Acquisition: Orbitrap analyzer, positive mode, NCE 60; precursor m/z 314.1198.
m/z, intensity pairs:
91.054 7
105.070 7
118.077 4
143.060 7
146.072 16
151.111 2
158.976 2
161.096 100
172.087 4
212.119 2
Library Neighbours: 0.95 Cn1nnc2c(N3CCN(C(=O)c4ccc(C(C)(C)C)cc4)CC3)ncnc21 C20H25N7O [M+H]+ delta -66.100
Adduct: [M+H]+
Neutral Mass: 313.1136
Formula: C18H19NO2S
Smiles: c1cc(-c2nc3sc(C)c(C)c3c(=O)o2)ccc1C(C)(C)C
